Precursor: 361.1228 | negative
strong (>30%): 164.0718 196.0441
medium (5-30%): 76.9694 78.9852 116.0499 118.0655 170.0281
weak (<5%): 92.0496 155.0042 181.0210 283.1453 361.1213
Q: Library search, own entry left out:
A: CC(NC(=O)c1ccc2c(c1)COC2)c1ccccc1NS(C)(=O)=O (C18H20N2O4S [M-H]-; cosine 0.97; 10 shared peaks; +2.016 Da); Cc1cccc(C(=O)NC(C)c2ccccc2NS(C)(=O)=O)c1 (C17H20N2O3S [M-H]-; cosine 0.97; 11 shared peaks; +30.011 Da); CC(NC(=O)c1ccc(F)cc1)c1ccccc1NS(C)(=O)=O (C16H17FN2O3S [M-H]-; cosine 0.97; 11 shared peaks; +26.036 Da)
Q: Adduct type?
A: [M-H]-
Q: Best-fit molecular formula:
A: C18H22N2O4S
Q: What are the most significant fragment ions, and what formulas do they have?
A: 196.0441 C9H10NO2S-, 164.0718 C9H10NO2-, 118.0655 C8H8N-, 116.0499 C8H6N-, 78.9852 CH3O2S-
Q: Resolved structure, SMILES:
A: COCc1cccc(C(=O)NC(C)c2ccccc2NS(C)(=O)=O)c1
Q: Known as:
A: N-[1-(2-methanesulfonamidophenyl)ethyl]-3-(methoxymethyl)benzamide
Q: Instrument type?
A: Bruker timsTOF Pro 2
Q: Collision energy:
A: 40 eV
Q: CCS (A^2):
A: 184.6
